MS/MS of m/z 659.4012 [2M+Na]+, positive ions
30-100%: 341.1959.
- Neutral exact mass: 318.2056
- Based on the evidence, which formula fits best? C17H26N4O2
- Which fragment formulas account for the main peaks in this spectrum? 341.1959 C17H26N4NaO2+
- Sum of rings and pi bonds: 7
- Instrument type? Bruker timsTOF Pro 2
- Which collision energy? stepped 20/40/60 eV
- Collision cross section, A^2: 241.2
